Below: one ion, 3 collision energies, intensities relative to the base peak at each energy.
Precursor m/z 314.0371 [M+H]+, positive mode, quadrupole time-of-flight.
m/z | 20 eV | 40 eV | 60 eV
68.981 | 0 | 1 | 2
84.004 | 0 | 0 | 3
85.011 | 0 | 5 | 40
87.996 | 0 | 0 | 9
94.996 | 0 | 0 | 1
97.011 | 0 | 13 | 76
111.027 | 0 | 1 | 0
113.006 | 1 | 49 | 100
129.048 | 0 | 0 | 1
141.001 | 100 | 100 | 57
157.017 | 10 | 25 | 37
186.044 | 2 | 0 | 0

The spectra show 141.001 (C6H5O2S+) as the strongest signal at low energy, with 113.006 (C5H5OS+) taking its place at high energy.
FORMULA	C12H12ClN3O3S
NAME	5-{[(4-chloro-1,5-dimethyl-1H-pyrazol-3-yl)formamido]methyl}thiophene-2-carboxylic acid
SMILES	Cc1c(Cl)c(C(=O)NCc2ccc(C(=O)O)s2)nn1C
